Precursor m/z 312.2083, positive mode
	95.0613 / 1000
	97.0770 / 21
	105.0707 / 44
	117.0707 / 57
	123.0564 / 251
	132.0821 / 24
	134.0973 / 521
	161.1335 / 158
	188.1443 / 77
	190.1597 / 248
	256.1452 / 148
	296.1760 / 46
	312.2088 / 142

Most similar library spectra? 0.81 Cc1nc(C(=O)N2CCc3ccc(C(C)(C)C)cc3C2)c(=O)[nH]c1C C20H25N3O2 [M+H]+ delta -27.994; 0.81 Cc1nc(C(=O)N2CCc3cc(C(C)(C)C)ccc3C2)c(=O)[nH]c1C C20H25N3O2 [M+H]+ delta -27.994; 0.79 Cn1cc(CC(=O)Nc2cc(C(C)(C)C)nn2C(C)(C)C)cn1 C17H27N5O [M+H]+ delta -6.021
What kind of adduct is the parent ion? [M+H]+
Monoisotopic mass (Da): 311.1998
What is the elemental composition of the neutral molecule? C19H25N3O
Annotated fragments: 190.1597 C13H20N+; 161.1335 C12H17+; 134.0973 C9H12N+; 123.0564 C6H7N2O+; 95.0613 C5H7N2+
What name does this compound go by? 1-(7-tert-butyl-1,2,3,4-tetrahydroisoquinolin-2-yl)-2-(1-methyl-1H-pyrazol-4-yl)ethan-1-one
Which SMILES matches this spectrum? Cn1cc(CC(=O)N2CCc3ccc(C(C)(C)C)cc3C2)cn1
Which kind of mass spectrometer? Bruker timsTOF Pro 2
CE: 40 eV
